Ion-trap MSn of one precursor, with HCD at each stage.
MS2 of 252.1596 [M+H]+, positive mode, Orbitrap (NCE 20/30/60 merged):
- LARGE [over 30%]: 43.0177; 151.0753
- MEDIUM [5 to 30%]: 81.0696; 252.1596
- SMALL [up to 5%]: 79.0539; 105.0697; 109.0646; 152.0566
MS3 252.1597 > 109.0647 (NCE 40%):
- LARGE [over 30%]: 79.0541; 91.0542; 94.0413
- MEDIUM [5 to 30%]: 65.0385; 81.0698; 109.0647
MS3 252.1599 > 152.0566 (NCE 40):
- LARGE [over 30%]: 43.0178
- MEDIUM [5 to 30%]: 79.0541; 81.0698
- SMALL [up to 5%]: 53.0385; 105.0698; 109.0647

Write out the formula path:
C14H22NO3+ -(C7H13NO2)-> C7H9O+
Q: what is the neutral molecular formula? C14H21NO3
Enter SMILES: Cc1oc(C(C)C)cc1C(=O)NCC1CCCO1
